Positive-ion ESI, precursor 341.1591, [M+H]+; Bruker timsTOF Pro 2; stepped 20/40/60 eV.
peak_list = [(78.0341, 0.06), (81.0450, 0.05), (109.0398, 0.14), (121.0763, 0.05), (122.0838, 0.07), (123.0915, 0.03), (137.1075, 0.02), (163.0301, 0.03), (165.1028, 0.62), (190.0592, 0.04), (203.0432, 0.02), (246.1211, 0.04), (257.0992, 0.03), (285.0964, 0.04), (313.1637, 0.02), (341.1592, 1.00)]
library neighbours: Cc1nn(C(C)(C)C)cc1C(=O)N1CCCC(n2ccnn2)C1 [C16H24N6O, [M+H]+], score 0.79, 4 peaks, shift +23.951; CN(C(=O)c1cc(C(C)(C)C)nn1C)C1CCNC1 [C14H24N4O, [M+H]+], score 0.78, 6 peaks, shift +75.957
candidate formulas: C16H19F3N4O (+2.1 ppm), C14H24F3N2O2P (-2.7 ppm), C9H22FN8O3P (-5.4 ppm), C13H26ClFN4OS (+5.4 ppm); 50 CHNOPSFCl formulas within 10 ppm
formula: C16H19F3N4O
smiles: Cn1nc(C(C)(C)C)cc1C(=O)N(CC(F)(F)F)c1ccccn1
